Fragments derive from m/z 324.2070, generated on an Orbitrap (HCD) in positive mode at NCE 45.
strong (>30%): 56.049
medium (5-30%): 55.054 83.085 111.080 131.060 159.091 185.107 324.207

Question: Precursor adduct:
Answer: [M+H]+
Question: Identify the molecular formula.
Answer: C20H25N3O
Question: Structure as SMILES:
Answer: O=C(CC1CCCC1)N1CC(n2c(C3CC3)nc3ccccc32)C1
